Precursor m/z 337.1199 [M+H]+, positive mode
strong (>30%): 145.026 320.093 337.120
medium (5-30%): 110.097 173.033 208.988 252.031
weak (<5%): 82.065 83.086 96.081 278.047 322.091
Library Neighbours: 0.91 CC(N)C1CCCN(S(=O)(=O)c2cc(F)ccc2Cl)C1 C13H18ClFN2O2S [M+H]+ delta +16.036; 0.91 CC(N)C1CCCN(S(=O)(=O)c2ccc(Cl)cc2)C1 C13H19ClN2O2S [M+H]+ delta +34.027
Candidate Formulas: C14H19F3N2O2S (+2.1 ppm), C9H14F6N6O (-2.1 ppm), C9H15ClF2N10 (-3.4 ppm), C16H26ClFS2 (-6.6 ppm); 79 CHNOPSFCl formulas within 10 ppm
Formula: C14H19F3N2O2S
Smiles: CC(N)C1CCCN(S(=O)(=O)c2ccc(C(F)(F)F)cc2)C1
Name: 1-{1-[4-(trifluoromethyl)benzenesulfonyl]piperidin-3-yl}ethan-1-amine
Instrument: Bruker timsTOF Pro 2
Collision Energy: 20/40/60 eV combined
Ccs: 175.1
